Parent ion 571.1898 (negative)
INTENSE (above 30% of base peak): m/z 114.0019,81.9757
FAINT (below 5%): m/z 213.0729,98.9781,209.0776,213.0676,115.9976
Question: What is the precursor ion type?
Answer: [2M-H]-
Question: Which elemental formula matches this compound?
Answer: C12H18N2O4S
Question: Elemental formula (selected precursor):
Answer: C24H35N4O8S2-
Question: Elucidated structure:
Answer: CC(C)CN(CCC(=O)O)C(=O)c1cc(OC)ns1
Question: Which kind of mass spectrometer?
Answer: Bruker timsTOF Pro 2
Question: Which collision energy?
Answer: 60 eV
Question: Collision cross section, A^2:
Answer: 236.0
